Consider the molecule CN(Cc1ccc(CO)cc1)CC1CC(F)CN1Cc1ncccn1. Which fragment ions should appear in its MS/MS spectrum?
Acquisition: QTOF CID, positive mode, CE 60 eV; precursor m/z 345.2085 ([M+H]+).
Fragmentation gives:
+++ (above 30% of base peak): 107.0608 [C6H7N2+]	80.0501
++ (5-30%): 101.0639 [C5H8FN+]	114.0718 [C6H9FN+]	174.1031 [C10H12N3+]	93.0452 [C5H5N2+]	194.1091 [C10H13FN3+]	172.0874 [C10H10N3+]	157.0762 [C10H9N2+]	77.0392	100.0561 [C5H7FN+]
CCS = 178.7
